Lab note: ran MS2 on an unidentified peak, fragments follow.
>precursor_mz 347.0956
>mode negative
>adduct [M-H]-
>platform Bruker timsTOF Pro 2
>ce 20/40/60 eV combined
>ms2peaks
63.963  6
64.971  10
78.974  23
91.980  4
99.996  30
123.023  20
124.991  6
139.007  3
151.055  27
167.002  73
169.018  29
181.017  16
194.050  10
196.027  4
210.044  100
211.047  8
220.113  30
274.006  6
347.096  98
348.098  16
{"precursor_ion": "C13H20ClN4O3S-", "formula": "C13H21ClN4O3S", "rdbe": "5", "groups": "amide; sulfonamide; piperazine; aryl chloride", "smiles": "CCN(CC)S(=O)(=O)N1CCN(C(=O)c2cc(Cl)c[nH]2)CC1"}
